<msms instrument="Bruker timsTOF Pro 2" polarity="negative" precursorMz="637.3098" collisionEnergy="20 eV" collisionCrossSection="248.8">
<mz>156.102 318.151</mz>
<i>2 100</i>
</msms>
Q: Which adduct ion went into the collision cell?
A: [2M-H]-
Q: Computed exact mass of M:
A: 319.1584
Q: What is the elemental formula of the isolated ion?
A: C36H43F2N2O6-
Q: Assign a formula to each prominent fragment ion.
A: 318.151 C18H21FNO3-
Q: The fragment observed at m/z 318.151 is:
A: C18H21FNO3-
Q: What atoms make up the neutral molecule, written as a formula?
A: C18H22FNO3
Q: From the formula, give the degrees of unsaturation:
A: 8
Q: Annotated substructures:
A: carboxylic acid, amide, benzene ring, piperidine, aryl fluoride
Q: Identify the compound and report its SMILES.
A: C(CC(=O)O)C1CCCN(C(=O)CC=Cc2ccc(F)cc2)C1
Q: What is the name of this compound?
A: 3-{1-[4-(4-fluorophenyl)but-3-enoyl]piperidin-3-yl}propanoic acid
